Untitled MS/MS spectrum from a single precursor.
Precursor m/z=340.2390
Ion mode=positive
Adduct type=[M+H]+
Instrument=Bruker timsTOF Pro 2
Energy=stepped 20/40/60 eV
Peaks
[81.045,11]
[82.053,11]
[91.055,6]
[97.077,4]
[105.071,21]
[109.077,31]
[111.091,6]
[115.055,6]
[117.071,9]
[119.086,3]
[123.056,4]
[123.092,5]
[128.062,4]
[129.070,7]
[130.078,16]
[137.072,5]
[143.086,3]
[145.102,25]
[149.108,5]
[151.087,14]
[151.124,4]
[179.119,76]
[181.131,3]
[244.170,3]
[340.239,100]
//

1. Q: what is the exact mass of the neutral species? 339.2311
2. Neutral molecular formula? C21H29N3O
3. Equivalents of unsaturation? 9
4. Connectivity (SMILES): CCn1ccnc1C1OCCCC1NC1CC(c2cccc(C)c2)C1
